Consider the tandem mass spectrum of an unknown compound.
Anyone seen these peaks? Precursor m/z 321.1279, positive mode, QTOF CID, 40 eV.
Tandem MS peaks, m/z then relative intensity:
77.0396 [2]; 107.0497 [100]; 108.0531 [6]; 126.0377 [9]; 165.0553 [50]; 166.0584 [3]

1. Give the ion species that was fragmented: [M+H]+
2. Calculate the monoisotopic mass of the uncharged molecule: 320.1195
3. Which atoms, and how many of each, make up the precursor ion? C16H21N2O3S+
4. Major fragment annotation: 165.0553 C9H9O3+, 126.0377 C6H8NS+, 107.0497 C7H7O+
5. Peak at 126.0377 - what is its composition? C6H8NS+
6. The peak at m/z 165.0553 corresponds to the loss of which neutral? C7H12N2S
7. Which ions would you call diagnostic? 107.0497 = hydroxybenzyl, 77.0396 = phenyl
8. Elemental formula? C16H20N2O3S
9. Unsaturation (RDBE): 8
10. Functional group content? carboxylic acid, tertiary amine, benzene ring, thiazole
11. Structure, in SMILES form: CCc1nc(CN(C)Cc2ccc(OCC(=O)O)cc2)cs1
